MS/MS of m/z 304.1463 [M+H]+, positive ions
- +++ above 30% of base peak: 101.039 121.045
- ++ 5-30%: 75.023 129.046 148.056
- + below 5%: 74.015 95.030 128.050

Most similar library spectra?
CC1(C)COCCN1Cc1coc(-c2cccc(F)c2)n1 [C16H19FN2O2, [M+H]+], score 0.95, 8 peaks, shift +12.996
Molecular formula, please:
C16H18FN3O2
What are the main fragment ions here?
148.056 C9H7FN+; 95.030 C6H4F+; 75.023 C6H3+
SMILES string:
NC(=O)C1CCN(Cc2coc(-c3cccc(F)c3)n2)CC1
Which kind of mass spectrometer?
Bruker timsTOF Pro 2
Which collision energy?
60 eV
CCS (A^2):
172.9
